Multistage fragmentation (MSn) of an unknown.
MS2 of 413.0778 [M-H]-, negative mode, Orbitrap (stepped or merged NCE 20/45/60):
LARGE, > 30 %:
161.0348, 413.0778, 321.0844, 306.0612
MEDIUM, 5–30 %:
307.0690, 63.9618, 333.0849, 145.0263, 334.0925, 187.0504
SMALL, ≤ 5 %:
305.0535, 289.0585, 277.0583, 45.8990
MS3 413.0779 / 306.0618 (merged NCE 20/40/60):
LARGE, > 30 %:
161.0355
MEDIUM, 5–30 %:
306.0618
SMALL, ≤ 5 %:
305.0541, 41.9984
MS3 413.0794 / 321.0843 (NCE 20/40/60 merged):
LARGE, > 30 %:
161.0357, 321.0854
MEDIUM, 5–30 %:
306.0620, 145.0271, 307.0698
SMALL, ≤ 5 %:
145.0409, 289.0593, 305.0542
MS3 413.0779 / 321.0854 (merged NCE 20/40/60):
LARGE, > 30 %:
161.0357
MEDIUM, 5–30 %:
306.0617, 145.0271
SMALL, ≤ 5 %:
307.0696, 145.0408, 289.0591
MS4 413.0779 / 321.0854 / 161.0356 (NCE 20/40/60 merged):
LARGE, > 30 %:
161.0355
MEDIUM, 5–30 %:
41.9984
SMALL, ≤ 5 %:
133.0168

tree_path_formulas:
C18H16F3N2O4S-, minus C2H4O2S gives C16H12F3N2O2-, minus C8H7F3 gives C8H5N2O2-
formula	C18H17F3N2O4S
smiles	c1(NC(=O)c2cccc(C(F)(F)F)c2)cc(N2CCCS2(=O)=O)ccc1OC
